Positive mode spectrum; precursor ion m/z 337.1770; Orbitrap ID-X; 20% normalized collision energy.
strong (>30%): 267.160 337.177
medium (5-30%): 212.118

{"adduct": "[M+H]+", "candidate_formulas": "C18H20N6O (-0.4 ppm), C10H22ClFN10 (-1.3 ppm), C16H30FO2PS (+2.7 ppm), C17H24N2O5 (+3.6 ppm); 20 CHNOPSFCl formulas within 5 ppm", "formula": "C18H20N6O", "smiles": "Cc1ccccc1-c1ccc(N2CCN(Cc3nnco3)CC2)nn1"}
